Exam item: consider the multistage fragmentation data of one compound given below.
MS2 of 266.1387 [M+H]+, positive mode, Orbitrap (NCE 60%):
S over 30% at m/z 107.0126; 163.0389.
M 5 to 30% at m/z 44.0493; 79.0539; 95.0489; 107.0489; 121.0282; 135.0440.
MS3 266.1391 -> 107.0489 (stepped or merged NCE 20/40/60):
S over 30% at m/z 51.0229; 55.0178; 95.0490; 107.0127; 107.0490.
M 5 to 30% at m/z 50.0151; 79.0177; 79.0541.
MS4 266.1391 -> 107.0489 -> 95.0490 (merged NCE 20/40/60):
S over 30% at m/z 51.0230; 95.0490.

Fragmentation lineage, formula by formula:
C14H20NO4+ -(C7H13NO3)-> C7H7O+ -(C)-> C6H7O+
formula	C14H19NO4
smiles	C(CN(C)C(=O)c1cccc2c1OCCO2)C(C)O
